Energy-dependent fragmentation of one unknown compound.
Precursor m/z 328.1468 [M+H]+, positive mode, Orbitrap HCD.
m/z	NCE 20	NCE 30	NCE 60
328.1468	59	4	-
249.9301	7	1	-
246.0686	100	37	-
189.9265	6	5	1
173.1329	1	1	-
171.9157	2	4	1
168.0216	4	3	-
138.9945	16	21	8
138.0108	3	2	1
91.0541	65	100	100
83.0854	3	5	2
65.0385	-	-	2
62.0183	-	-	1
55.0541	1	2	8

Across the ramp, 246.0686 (C14H13ClNO+) is the base peak at the low end and 91.0541 (C7H7+) at the high end.
1. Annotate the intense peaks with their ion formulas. 246.0686 C14H13ClNO+; 138.9945 C7H4ClO+; 91.0541 C7H7+
2. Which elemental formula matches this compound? C20H22ClNO
3. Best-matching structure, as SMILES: O=C(c1ccc(Cl)cc1)N(Cc1ccccc1)C1CCCCC1
4. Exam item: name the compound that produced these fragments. FPS-ZM1
